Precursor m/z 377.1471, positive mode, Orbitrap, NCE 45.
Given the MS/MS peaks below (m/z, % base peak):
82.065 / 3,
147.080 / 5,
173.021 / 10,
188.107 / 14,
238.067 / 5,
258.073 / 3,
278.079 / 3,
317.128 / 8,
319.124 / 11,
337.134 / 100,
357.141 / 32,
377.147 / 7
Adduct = [M+H]+
Formula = C20H19F3N2O2
Smiles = Cc1cc(NC(=O)c2ccccc2C(F)(F)F)ccc1N1CCCCC1=O
Name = N-[3-methyl-4-(2-oxopiperidin-1-yl)phenyl]-2-(trifluoromethyl)benzamide
